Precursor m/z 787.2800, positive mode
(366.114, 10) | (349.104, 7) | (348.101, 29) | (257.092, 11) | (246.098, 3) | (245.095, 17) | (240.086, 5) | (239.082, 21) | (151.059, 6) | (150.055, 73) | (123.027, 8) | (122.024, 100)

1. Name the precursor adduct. [2M+H]+
2. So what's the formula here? C18H23N3O5S
3. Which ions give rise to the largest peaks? 257.092 C14H13N2O3+, 245.095 C10H17N2O3S+, 239.082 C14H11N2O2+, 150.055 C8H8NO2+, 122.024 C6H4NO2+
4. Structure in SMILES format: CCOc1ccc(NC(=O)c2cccnc2OCC)cc1S(=O)(=O)N(C)C
5. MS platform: Bruker timsTOF Pro 2
6. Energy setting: 60 eV
7. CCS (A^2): 263.1
